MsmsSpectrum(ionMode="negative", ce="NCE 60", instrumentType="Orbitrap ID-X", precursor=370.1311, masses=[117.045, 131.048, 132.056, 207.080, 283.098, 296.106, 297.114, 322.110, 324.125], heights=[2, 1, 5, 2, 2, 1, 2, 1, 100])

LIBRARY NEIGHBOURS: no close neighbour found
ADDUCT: [M+HCOO]-
CANDIDATE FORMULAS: C20H15N5 (+0.5 ppm), C16H20FNO5 (+1.1 ppm), C14H22F3NO2S (+1.7 ppm), C9H18ClF2N9 (-3.9 ppm); 19 CHNOPSFCl formulas within 5 ppm
FORMULA: C20H15N5
NEUTRAL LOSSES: CH2O2 (formic acid from the adduct) to 324.125
GROUPS: aniline nitrogen; benzene ring; imidazole
SMILES: c1cc(Nc2nc3ccccc3[nH]2)cc(-c2nc3ccccc3[nH]2)c1
